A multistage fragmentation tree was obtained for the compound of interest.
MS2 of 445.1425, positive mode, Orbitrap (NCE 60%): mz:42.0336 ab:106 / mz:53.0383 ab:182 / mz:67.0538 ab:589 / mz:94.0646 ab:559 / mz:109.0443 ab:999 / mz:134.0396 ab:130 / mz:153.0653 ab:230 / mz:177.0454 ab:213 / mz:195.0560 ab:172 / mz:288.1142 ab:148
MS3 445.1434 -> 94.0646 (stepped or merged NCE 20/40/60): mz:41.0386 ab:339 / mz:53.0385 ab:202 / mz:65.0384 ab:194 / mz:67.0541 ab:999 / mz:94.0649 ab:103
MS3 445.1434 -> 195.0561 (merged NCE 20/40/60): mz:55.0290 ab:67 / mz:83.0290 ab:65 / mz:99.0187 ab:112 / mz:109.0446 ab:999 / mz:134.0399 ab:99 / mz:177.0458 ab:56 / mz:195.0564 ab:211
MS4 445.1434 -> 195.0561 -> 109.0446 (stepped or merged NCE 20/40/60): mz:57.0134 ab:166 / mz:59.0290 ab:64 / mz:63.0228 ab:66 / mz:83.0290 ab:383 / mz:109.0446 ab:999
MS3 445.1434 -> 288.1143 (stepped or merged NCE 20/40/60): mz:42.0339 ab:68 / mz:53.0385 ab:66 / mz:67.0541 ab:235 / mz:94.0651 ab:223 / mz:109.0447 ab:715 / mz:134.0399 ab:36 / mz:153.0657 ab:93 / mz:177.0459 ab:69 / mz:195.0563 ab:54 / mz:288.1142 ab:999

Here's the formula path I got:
C22H23ClFN4O3+ -(C16H15ClFN3O3)-> C6H8N+
C22H23ClFN4O3+ -(C7H8ClNO)-> C15H15FN3O2+
Name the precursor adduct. [M+H]+
Formula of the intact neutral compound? C22H22ClFN4O3
Structure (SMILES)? COc1ccc(Cl)cc1NC(=O)N1CCCC(c2nnc(Cc3ccc(F)cc3)o2)C1
